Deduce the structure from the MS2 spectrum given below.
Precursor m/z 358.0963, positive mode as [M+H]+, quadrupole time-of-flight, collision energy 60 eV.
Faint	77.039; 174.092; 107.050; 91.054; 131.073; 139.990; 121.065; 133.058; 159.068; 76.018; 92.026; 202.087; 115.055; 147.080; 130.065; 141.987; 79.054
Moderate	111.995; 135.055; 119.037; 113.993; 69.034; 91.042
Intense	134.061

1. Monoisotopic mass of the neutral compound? 357.0880
2. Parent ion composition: C18H17ClN3O3+
3. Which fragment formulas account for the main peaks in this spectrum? 174.092 C11H12NO+; 135.055 C7H7N2O+; 134.061 C8H8NO+; 111.995 C5H3ClN+; 77.039 C6H5+
4. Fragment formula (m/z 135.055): C7H7N2O+
5. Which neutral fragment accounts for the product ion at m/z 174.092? C7H5ClN2O2
6. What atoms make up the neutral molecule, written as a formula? C18H16ClN3O3
7. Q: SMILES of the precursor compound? COc1ccc(-c2nc(CCNC(=O)c3cc(Cl)ccn3)co2)cc1
8. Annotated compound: 4-chloro-N-{2-[2-(4-methoxyphenyl)-1,3-oxazol-4-yl]ethyl}pyridine-2-carboxamide
